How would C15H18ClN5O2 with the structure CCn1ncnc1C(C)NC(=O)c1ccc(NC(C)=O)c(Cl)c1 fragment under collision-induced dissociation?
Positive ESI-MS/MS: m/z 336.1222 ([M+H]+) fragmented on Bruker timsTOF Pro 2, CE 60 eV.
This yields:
Small (≤ 5 %): 99.0002 | Medium (5–30 %): 96.0561 | Large (> 30 %): 90.0345, 126.0111, 154.0061
